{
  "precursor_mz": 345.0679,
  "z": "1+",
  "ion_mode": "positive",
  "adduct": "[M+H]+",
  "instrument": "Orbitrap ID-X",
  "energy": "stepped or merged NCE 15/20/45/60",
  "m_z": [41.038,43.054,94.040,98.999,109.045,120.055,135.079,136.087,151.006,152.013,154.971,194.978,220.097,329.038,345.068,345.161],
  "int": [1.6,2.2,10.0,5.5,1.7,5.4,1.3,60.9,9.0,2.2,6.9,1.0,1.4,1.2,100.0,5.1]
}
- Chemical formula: C15H13ClN6S
- Connectivity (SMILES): CC(C)c1cc(-c2nnc3sc(-c4ccccc4Cl)nn23)n[nH]1
